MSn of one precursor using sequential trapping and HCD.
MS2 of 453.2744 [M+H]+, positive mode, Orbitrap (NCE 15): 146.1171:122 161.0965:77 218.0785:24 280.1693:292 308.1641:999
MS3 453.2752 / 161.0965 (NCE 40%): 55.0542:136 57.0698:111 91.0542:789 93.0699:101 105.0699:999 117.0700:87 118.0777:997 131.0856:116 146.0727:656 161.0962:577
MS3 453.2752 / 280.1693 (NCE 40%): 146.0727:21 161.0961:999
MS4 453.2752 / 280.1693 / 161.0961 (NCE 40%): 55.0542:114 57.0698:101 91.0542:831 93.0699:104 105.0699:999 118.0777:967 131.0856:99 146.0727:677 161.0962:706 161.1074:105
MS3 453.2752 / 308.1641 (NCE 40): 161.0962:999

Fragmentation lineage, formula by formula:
C27H37N2O4+, minus C16H24N2O3 gives C11H13O+
C27H37N2O4+, minus C8H15NO3 gives C19H22NO+, minus C8H9N gives C11H13O+
C27H37N2O4+, minus C7H15NO2 gives C20H22NO2+
{"formula": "C27H36N2O4", "smiles": "COC(=O)C(CC(C)C)NC(=O)C(Cc1ccccc1)NC(=O)c1ccc(C(C)(C)C)cc1"}
